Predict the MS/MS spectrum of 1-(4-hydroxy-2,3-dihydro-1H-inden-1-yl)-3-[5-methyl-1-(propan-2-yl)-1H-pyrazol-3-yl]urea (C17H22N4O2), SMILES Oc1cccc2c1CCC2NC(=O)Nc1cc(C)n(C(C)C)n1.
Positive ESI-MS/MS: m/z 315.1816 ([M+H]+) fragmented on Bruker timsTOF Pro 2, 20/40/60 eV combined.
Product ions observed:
77.039 (4), 98.071 (4), 105.070 (22), 124.051 (54), 133.065 (54), 141.078 (6), 166.098 (20), 183.124 (100)
